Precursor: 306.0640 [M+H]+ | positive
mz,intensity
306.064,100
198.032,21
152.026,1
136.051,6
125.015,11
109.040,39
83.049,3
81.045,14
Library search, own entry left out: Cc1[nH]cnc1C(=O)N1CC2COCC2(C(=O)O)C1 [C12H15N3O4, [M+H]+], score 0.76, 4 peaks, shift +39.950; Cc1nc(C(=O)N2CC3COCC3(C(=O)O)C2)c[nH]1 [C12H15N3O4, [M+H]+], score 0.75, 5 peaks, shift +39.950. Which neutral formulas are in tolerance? C14H12ClN3O3 (0.0 ppm), C11H16Cl2F3NO (+2.0 ppm), C15H7F4N3 (-2.9 ppm), C9H12ClF4N3O2 (+4.3 ppm); 28 CHNOPSFCl formulas within 5 ppm. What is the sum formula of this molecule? C14H12ClN3O3. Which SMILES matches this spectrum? c1nnccc1C(=O)N(CC(=O)O)Cc1ccc(Cl)cc1. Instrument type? Orbitrap ID-X. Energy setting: NCE 20.
